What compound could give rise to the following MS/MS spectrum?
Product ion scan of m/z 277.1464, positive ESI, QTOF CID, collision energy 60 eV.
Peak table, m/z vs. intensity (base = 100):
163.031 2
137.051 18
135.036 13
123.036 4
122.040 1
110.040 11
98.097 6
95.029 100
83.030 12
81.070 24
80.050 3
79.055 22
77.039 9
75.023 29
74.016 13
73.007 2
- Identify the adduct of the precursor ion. [M+H]+
- Neutral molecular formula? C14H17FN4O
- Resolved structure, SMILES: NC1CCC(CNc2nc(-c3ccc(F)cc3)no2)C1
